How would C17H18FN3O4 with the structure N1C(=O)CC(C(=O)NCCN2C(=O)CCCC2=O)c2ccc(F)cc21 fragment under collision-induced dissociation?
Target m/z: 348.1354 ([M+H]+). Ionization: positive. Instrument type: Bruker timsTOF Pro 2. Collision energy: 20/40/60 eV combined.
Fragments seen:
- 109.045  4 (C7H6F+)
- 112.076  6 (C6H10NO+)
- 126.034  4 (C9H4N+)
- 136.056  3 (C8H7FN+)
- 139.087  16 (C7H11N2O+)
- 140.071  76 (C7H10NO2+)
- 146.040  75 (C9H5FN+)
- 157.098  21 (C7H13N2O2+)
- 164.051  100 (C9H7FNO+)
- 235.088  36 (C12H12FN2O2+)
- 330.125  6 (C17H17FN3O3+)
- 348.136  64 (C17H19FN3O4+)
